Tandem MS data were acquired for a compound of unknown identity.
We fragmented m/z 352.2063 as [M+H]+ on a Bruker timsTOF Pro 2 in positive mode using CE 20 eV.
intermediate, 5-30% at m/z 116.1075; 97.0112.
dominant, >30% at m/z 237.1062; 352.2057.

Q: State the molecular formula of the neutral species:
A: C18H29N3O2S
Q: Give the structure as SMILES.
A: COC1CCCN(C(=O)NCC2CCN(Cc3cccs3)CC2)C1
